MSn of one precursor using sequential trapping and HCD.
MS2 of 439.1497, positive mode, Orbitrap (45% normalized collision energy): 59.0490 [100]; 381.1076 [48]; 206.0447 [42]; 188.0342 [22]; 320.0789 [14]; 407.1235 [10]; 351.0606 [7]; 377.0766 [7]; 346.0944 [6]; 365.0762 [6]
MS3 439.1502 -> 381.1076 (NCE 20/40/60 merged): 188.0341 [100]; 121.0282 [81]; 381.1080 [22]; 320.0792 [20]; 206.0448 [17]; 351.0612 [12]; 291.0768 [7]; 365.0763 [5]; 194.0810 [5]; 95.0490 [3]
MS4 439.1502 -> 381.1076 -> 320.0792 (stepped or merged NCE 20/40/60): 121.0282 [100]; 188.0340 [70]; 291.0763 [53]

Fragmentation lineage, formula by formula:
C23H23N2O7+ -(C3H6O)-> C20H17N2O6+ -(C2H5O2)-> C18H12N2O4+
Anyone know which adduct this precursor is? [M+H]+
Give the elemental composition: C23H22N2O7
Output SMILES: COCCn1c(-c2cc(OC)c(OC)c(OC)c2)nc2oc3ccccc3c(=O)c2c1=O
